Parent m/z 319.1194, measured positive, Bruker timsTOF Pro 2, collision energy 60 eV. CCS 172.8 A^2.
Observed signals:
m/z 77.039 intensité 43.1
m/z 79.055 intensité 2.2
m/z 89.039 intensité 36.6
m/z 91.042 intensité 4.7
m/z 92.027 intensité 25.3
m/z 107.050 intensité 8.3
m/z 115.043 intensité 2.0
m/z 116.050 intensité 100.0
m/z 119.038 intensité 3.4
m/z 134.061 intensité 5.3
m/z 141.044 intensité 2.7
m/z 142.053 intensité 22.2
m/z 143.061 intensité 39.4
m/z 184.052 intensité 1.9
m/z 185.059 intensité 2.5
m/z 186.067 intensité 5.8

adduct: [M+H]+
neutral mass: 318.1117
fragments: 107.050 C7H7O+, 89.039 C7H5+, 77.039 C6H5+
formula: C18H14N4O2
rdbe: 14
smiles: c1(=O)nc2c3cccc(C)c3ncn2nc1-c1ccc(OC)cc1
